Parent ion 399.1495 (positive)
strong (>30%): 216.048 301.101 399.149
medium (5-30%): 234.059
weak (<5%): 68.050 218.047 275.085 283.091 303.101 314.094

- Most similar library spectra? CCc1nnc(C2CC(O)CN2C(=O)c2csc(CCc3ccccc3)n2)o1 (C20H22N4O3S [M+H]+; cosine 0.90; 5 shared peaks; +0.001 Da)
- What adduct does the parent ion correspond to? [M+H]+
- Which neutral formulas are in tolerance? C14H28Cl2N6OS (0.0 ppm), C19H27ClN2O3S (-2.2 ppm), C20H22N4O3S (+2.4 ppm), C19H25Cl2FN4 (-4.5 ppm), C16H18N10OS (+9.2 ppm); 145 CHNOPSFCl formulas within 10 ppm
- MolecularFormula: C20H22N4O3S
- In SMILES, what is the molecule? CCc1nnc(C2CC(O)CN2C(=O)c2csc(Cc3ccc(C)cc3)n2)o1
- Name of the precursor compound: (3R,5R)-5-(5-ethyl-1,3,4-oxadiazol-2-yl)-1-{2-[(4-methylphenyl)methyl]-1,3-thiazole-4-carbonyl}pyrrolidin-3-ol
- MS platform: Bruker timsTOF Pro 2
- Which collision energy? 20 eV
- Collision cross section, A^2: 195.1
